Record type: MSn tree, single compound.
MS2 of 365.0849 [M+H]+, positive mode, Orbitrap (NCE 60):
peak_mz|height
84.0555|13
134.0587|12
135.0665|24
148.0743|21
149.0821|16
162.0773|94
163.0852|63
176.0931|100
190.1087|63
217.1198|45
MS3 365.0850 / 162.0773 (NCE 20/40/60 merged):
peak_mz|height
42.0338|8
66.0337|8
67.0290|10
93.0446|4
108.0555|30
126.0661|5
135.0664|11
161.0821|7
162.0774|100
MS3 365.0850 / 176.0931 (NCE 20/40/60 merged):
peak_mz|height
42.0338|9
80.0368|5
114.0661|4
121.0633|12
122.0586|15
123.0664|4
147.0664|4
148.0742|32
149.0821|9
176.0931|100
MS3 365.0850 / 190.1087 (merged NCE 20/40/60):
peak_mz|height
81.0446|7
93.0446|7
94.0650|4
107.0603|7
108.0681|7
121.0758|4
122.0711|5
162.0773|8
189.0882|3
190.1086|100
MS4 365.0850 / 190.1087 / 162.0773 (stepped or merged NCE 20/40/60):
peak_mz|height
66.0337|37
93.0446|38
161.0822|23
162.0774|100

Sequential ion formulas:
C14H17N6O2S2+, minus C7H9NO2S2 gives C7H8N5+
C14H17N6O2S2+, minus C6H7NO2S2 gives C8H10N5+
C14H17N6O2S2+, minus C5H5NO2S2 gives C9H12N5+, minus C2H4 gives C7H8N5+
Which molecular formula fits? C14H16N6O2S2
Proposed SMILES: C1CN(S(=O)(=O)c2cccs2)CCN1c1cnn2c(C)nnc2c1
Record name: 1-{3-METHYL-[1,2,4]TRIAZOLO[4,3-B]PYRIDAZIN-7-YL}-4-(THIOPHENE-2-SULFONYL)PIPERAZINE
